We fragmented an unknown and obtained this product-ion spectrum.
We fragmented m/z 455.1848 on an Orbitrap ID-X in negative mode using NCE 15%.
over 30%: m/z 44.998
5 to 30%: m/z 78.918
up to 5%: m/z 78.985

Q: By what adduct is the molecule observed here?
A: [M+HCOO]-
Q: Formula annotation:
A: C21H23FN6O2
Q: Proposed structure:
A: N1(C(=O)NCc2ccc(F)cc2)CCC(Oc2ncc(-c3cnn(C)c3)cn2)CC1
